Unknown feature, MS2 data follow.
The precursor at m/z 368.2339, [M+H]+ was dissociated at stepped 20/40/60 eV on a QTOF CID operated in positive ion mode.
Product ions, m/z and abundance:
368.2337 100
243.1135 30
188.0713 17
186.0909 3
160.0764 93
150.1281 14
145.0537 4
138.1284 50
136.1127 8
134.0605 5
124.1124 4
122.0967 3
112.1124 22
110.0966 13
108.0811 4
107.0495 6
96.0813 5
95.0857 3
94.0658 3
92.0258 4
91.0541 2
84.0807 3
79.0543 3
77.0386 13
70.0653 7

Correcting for [M+H]+, the parent compound comes out at 368.2339 - 1.0073 = 367.2266 Da.
Accurate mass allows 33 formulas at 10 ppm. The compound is C22H29N3O2 (+1.8 ppm, 10 rings plus double bonds).
So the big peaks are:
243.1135 C14H15N2O2+, loss of C8H15N
188.0713 C11H10NO2+, loss of C11H20N2
160.0764 C10H10NO+, loss of C12H20N2O
138.1284 C9H16N+, loss of C13H14N2O2
112.1124 C7H14N+, loss of C15H16N2O2
Structural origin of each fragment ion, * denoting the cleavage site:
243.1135 *CCN(C*)Cc1cc(-c2ccc(OC)cc2)no1
188.0713 *Cc1cc(-c2ccc(OC)cc2)no1
160.0764 *Cc1cc(-c2ccc(*)cc2)no1
It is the C22H29N3O2 compound drawn as COc1ccc(-c2cc(CN3CCC4C(CCCN4C4CC4)C3)on2)cc1.
